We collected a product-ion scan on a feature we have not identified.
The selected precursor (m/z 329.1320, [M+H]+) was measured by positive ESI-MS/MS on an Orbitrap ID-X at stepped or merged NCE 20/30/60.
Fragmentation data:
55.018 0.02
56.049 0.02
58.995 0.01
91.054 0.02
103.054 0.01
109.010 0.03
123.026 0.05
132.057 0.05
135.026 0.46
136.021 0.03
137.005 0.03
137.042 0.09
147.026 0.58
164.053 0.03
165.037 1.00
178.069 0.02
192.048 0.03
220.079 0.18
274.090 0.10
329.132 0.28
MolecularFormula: C18H20N2O2S. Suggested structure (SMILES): CCSc1ccccc1C(=O)N1CC(Oc2ccnc(C)c2)C1.
